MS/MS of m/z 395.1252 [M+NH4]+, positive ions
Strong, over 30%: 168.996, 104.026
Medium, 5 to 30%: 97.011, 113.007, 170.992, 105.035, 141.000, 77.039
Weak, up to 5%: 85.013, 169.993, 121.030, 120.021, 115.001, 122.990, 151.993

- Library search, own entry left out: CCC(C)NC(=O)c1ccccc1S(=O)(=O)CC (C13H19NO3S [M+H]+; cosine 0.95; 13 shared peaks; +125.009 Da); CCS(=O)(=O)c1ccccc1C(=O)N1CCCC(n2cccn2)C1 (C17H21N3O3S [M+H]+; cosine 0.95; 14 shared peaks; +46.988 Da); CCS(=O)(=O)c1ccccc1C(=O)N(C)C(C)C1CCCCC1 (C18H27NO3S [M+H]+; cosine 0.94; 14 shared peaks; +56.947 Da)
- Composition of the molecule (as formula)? C18H19NO6S
- Known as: methyl 2-{3-[2-(ethanesulfonyl)benzamido]phenoxy}acetate
- Structure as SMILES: CCS(=O)(=O)c1ccccc1C(=O)Nc1cccc(OCC(=O)OC)c1
- Instrument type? Bruker timsTOF Pro 2
- Energy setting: 60 eV
- CCS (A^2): 254.2
